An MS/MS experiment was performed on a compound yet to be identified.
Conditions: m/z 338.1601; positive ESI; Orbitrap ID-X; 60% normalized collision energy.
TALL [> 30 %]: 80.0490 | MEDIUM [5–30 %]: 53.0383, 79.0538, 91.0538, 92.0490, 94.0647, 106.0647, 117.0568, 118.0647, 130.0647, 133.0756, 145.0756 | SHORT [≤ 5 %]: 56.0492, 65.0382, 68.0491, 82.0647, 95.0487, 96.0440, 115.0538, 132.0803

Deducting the [M+H]+ adduct from the precursor gives 338.1601 - 1.0073 = 337.1528 Da.
Within 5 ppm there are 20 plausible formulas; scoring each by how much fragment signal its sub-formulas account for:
C13H20ClN9 -0.6 ppm, 96%
C17H23NO6 +0.8 ppm, 94%
C18H19N5O2 -3.1 ppm, 100%
C9H21FN9O2P -3.4 ppm, 98%
C16H18F3N5 +4.1 ppm, 96%
Fragment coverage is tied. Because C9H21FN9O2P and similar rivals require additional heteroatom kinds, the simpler C18H19N5O2 is chosen (-3.1 ppm; RDBE 12).
Diagnostic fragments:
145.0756 C9H9N2+, loss of C9H11N3O2
133.0756 C8H9N2+, loss of C10H11N3O2
92.0490 C6H6N+, loss of C12H14N4O2
91.0538 C7H7+, loss of C11H13N5O2
80.0490 C5H6N+, loss of C13H14N4O2
79.0538 C6H7+, loss of C12H13N5O2
68.0491 C4H6N+, loss of C14H14N4O2
Fragment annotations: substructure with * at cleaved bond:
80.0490 *Cn1cccc1
79.0538 *c1ccccc1
68.0491 *n1cccc1
These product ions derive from O=C(Cn1cccc1)N1CC(n2cc(COc3ccccc3)nn2)C1, molecular formula C18H19N5O2.
